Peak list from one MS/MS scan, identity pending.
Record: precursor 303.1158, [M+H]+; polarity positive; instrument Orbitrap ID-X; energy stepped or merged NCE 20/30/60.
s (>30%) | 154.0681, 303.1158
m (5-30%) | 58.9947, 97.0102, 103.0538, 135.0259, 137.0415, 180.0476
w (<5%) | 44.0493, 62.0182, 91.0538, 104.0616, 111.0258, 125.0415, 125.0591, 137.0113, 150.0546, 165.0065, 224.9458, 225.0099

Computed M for [M+H]+: 303.1158 - 1.0073 = 302.1085
Elemental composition C16H18N2O2S (-1.2 ppm, RDBE 9), picked from 24 formulas within 5 ppm.
MS2 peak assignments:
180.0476 C9H10NOS+, loss of C7H9NO
154.0681 C8H12NS+, loss of C8H7NO2
137.0415 C8H9S+, loss of C8H10N2O2
135.0259 C8H7S+, loss of C8H12N2O2
97.0102 C5H5S+, loss of C11H14N2O2
Suggested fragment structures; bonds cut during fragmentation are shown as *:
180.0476 *C(=O)N1CCC(c2cccs2)C1
154.0681 *N1CCC(c2cccs2)C1
137.0415 *CCC(C*)c1cccs1
135.0259 *CCC(C*)c1cccs1
All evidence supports C16H18N2O2S with the connectivity COc1cccc(NC(=O)N2CCC(c3cccs3)C2)c1.
